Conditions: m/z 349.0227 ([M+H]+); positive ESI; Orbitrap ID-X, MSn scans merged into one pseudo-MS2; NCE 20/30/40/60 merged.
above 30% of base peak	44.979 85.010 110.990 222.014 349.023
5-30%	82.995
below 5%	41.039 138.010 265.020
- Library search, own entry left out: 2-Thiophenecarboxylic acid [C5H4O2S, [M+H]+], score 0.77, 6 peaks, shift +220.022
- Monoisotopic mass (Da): 348.0158
- Which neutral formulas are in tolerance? C14H6F6N2S (-0.5 ppm), C8H15Cl2N4O5P (-0.8 ppm), C12H12O10S (+0.9 ppm), C16H13ClN2OS2 (-1.0 ppm), C14H9N2O7P (+2.0 ppm); 76 CHNOPSFCl formulas within 5 ppm
- Which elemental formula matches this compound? C16H13ClN2OS2
- Double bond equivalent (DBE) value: 11
- Can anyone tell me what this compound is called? N-{2-[2-(4-chlorophenyl)-1,3-thiazol-4-yl]ethyl}thiophene-2-carboxamide
- Putative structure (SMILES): O=C(NCCc1csc(-c2ccc(Cl)cc2)n1)c1cccs1
